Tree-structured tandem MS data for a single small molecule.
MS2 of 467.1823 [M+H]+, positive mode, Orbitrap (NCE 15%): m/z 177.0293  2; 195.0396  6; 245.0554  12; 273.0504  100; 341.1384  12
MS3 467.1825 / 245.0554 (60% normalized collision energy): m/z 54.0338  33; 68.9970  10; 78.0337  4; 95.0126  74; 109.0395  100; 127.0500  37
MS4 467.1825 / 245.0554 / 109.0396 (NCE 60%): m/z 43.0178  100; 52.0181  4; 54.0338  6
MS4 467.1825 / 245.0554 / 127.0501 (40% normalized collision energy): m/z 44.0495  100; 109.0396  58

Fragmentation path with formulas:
C25H27N2O7+, minus C13H18O3 gives C12H9N2O4+, minus C7H4O3 gives C5H5N2O+
C25H27N2O7+, minus C13H18O3 gives C12H9N2O4+, minus C7H2O2 gives C5H7N2O2+
Q: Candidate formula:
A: C25H26N2O7
Q: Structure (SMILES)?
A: COc1cc(C2C(C(=O)c3ccco3)=C(O)C(=O)N2c2cc(C)on2)ccc1OCCC(C)C
